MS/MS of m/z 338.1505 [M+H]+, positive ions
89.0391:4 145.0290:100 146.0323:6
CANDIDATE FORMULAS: C19H19N3O3 (+1.7 ppm), C11H24ClN7OS (-5.7 ppm), C15H25ClFNO4 (-7.1 ppm); 48 CHNOPSFCl formulas within 10 ppm
FORMULA: C19H19N3O3
PRECURSOR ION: C19H20N3O3+
FRAGMENTS: 145.0290 C9H5O2+, 89.0391 C7H5+
RDBE: 12
SMILES: c1ccc2oc(C(=O)Nc3ccc(CN4CCOCC4)cn3)cc2c1
INSTRUMENT: Bruker timsTOF Pro 2
COLLISION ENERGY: 40 eV
CCS: 192.0
